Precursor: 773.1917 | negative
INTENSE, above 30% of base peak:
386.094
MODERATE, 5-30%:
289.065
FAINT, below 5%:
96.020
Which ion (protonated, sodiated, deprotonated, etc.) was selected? [2M-H]-
Determine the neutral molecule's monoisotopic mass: 387.1001
Best-fit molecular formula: C17H17N5O4S
How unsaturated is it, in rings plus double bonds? 12
What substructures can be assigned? amide; aniline nitrogen; sulfonamide; benzene ring
What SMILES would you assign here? c1(CNC(=O)c2ccc(S(=O)(=O)Nc3ccc(C)cc3)cc2)n[nH]c(=O)[nH]1
Instrument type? Bruker timsTOF Pro 2
CE: 40 eV
Collision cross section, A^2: 249.6
